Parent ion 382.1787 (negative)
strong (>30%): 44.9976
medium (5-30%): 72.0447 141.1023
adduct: [M+HCOO]-
formula: C17H24FN3O3
precursor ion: C18H25FN3O5-
groups: amide, urea, benzene ring, piperidine, aryl fluoride
smiles: CCOc1ccc(CNC(=O)N2CCCC(C(=O)NC)C2)cc1F
instrument: Orbitrap ID-X
collision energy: NCE 60%
